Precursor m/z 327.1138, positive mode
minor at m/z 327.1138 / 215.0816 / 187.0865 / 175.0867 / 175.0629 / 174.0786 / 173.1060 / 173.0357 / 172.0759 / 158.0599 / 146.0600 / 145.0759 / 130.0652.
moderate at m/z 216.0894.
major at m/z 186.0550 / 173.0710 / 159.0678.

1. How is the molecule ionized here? [M+H]+
2. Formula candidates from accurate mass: C18H15FN2O3 (-0.5 ppm), C14H14N8S (+1.0 ppm), C13H24ClO5P (+4.7 ppm); 33 CHNOPSFCl formulas within 5 ppm
3. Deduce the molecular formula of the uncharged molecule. C18H15FN2O3
4. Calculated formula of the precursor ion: C18H16FN2O3+
5. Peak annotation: 216.0894 C12H12N2O2+, 186.0550 C11H8NO2+, 173.0710 C10H9N2O+, 159.0678 C10H9NO+
6. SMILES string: O=C(COc1ccc(F)cc1)NCc1ccnc(-c2ccco2)c1
7. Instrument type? Orbitrap ID-X
8. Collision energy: 45% (normalized)
